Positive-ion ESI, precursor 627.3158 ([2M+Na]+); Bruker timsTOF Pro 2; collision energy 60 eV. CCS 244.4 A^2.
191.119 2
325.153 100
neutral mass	302.1630
formula	C17H22N2O3
fragments	325.153 C17H22N2NaO3+
smiles	CC1(C(=O)Nc2cccc(CN3CCCC3=O)c2)CCCO1
name	2-methyl-N-{3-[(2-oxopyrrolidin-1-yl)methyl]phenyl}oxolane-2-carboxamide
